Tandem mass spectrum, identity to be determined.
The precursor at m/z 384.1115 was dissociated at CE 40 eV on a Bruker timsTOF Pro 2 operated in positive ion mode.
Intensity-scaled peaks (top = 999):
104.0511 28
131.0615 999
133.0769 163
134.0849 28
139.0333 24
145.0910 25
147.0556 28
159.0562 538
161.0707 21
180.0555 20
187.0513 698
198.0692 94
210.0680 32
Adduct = [M+H]+
Neutral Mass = 383.1037
Formula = C20H18ClN3O3
Rdbe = 13
Smiles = O=C(Cn1c(=O)cnc2ccccc21)N1CCOC(c2ccc(Cl)cc2)C1
